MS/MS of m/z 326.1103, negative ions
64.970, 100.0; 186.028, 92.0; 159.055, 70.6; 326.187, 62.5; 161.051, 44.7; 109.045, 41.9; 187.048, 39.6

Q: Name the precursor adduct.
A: [M-H]-
Q: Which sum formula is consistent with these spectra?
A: C18H15F2N3O
Q: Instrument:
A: Orbitrap ID-X
Q: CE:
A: 45% (normalized)
